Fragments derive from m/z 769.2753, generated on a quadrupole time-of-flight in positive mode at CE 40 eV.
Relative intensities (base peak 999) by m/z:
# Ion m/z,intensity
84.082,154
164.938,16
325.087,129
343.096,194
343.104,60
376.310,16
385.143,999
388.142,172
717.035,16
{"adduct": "[2M+H]+", "formula": "C17H24N2O6S", "precursor_ion": "C34H49N4O12S2+", "diagnostic_ions": "84.082 = tetrahydropyridinium (piperidine type)", "smiles": "C(C)(C)OC1CCN(C(=O)CNS(=O)(=O)c2ccc(C(=O)O)cc2)CC1"}
